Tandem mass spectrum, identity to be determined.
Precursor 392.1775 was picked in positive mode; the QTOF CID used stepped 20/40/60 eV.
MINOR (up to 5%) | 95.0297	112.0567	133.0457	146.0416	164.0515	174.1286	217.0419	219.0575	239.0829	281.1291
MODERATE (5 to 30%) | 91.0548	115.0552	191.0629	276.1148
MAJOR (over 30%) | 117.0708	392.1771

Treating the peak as [M+H]+ leaves a neutral of 392.1775 - 1.0073 = 391.1702 Da.
formula_candidates=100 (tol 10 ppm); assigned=C23H22FN3O2; error=+1.6 ppm; rdbe=14
What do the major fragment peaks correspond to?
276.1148 C14H15FN3O2+, loss of C9H8
191.0629 C10H8FN2O+, loss of C13H15NO
91.0548 C7H7+, loss of C16H16FN3O2; benzyl/tropylium
Structure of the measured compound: N-(2,3-dihydro-1H-inden-1-yl)-1-(4-fluorophenyl)-6-oxo-N-propyl-1,6-dihydropyridazine-3-carboxamide, C23H22FN3O2, CCCN(C(=O)c1ccc(=O)n(-c2ccc(F)cc2)n1)C1CCc2ccccc21.
